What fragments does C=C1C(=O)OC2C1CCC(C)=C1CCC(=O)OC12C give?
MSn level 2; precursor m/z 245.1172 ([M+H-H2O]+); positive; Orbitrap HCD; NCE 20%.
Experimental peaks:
(143.0855 9) [C11H11+],
(157.1013 38) [C12H13+],
(161.0596 10) [C10H9O2+],
(171.1171 25) [C13H15+],
(175.0757 21) [C11H11O2+],
(175.1120 32) [C12H15O+],
(181.1017 9) [C14H13+],
(185.0964 14) [C13H13O+],
(189.0909 11) [C12H13O2+],
(189.1277 14) [C13H17O+],
(199.1120 64) [C14H15O+],
(201.0910 9) [C13H13O2+],
(203.1070 37) [C13H15O2+],
(217.1228 42) [C14H17O2+],
(227.1070 40) [C15H15O2+],
(245.1175 100) [C15H17O3+]
